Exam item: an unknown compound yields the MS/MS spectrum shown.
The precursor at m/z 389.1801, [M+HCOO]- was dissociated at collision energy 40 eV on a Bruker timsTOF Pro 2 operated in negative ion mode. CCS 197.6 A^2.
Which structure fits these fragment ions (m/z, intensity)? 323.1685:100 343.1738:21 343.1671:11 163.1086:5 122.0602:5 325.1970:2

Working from [M+HCOO]-: M = 389.1801 - 44.9982 = 344.1819 Da.
Formula: C16H23F3N4O, -1.4 ppm, RDBE 6 (one of 46 candidates at 10 ppm).
Assigned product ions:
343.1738 C16H22F3N4O-, loss of formic acid from the adduct (CH2O2)
323.1685 C16H21F2N4O-, loss of CH3FO2
122.0602 C7H8NO-, loss of C10H16F3N3O2
Verdict: C1CN(CC(F)(F)F)CCC1C(=O)NCc1cc(C2CC2)nn1C (formula C16H23F3N4O).
